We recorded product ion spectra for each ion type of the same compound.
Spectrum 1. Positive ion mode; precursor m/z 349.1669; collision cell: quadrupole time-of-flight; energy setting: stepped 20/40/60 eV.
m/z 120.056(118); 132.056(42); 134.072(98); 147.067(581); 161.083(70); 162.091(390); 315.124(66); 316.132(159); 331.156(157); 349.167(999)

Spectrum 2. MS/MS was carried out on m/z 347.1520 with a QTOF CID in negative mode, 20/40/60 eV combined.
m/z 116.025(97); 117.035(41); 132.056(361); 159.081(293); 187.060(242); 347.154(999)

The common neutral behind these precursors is 348.1596 from 349.1669 as [M+H]+; 348.1593 from 347.1520 as [M-H]-.
- From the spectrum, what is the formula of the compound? C20H20N4O2
- Which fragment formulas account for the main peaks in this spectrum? from the [M+H]+ precursor, 331.156 C20H19N4O+, 316.132 C19H16N4O+, 162.091 C10H12NO+, 147.067 C7H7N4+, 120.056 C6H6N3+
- Elucidated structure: Cc1ccc(C)c2c(C)c(C(=O)NCc3nc4ccncc4n3C)oc12
